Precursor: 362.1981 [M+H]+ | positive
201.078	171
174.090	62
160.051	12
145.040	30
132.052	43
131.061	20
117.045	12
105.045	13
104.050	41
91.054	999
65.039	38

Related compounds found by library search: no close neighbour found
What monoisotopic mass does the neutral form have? 361.1903
Candidate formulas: C21H23N5O (+1.6 ppm), C15H30F3NO3S (+2.7 ppm), C13H27N7O3S (+3.4 ppm), C12H30Cl2FN7 (-4.3 ppm); 43 CHNOPSFCl formulas within 10 ppm
Give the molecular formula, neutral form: C21H23N5O
Going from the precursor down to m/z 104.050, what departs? C14H18N4O
Predicted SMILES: Cc1nc2c3ccccc3nc(N(Cc3ccccc3)CC(C)(C)O)n2n1
Instrument: Bruker timsTOF Pro 2
Which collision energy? 60 eV
CCS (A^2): 188.0
